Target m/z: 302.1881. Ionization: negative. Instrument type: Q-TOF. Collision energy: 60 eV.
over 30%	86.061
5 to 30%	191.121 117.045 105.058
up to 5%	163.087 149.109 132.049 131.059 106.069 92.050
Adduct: [M-H]-
Neutral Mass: 303.1947
Fragments: 117.045 C7H5N2-; 105.058 C7H7N-; 86.061 C4H8NO-
Formula: C17H25N3O2
Rdbe: 7
Groups: amide; secondary amine; benzene ring; piperidine
Smiles: CCN(Cc1cccc(NC(=O)C2CCCCN2)c1)C(C)=O
Name: (2S)-N-{3-[(N-ethylacetamido)methyl]phenyl}piperidine-2-carboxamide
